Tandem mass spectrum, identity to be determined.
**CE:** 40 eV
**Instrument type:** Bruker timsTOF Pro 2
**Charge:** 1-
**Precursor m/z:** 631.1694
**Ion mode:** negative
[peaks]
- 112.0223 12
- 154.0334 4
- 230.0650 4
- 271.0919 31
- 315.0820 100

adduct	[2M-H]-
formula	C16H16N2O3S
smiles	c1(C)nc(C)sc1C(=O)N1CC(CC(=O)O)c2ccccc21
